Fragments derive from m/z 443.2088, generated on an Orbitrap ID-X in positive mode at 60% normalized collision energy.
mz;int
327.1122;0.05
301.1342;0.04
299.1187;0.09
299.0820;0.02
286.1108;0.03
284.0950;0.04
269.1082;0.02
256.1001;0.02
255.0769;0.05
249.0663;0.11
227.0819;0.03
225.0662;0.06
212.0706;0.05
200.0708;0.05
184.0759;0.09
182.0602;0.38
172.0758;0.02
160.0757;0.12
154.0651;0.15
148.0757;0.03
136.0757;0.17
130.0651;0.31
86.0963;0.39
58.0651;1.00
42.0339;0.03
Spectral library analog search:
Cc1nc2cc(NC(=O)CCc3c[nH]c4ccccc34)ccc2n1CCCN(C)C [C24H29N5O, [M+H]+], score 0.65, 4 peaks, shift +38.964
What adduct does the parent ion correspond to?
[M+H]+
Formula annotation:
C26H26N4O3
Parent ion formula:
C26H27N4O3+
What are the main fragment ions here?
130.0651 C9H8N+; 86.0963 C5H12N+; 58.0651 C3H8N+
Molecule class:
Indoles and derivatives / N-alkylindoles
Substructures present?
imide; methoxy; tertiary amine; benzene ring; indole
Name:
3-[1-[3-(Dimethylamino)propyl]-5-methoxy-1H-indol-3-yl]-4-(1H-indol-3-yl)-1H-pyrrole-2,5-dione
Suggested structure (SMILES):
COc1ccc2c(c1)c(C1=C(c3c[nH]c4ccccc34)C(=O)NC1=O)cn2CCCN(C)C
